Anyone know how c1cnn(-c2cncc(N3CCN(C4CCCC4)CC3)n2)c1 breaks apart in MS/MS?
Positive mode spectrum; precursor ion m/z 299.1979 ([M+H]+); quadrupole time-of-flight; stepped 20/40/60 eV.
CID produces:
(93.045;59)
(109.076;123) C6H9N2+
(110.084;84) C6H10N2+
(112.113;35) C7H14N+
(120.056;47) C6H6N3+
(133.066;35) C7H7N3+
(161.083;37) C8H9N4+
(188.094;498) C9H10N5+
(214.109;56) C11H12N5+
(231.136;257) C11H15N6+
(299.198;999) C16H23N6+
CCS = 165.7
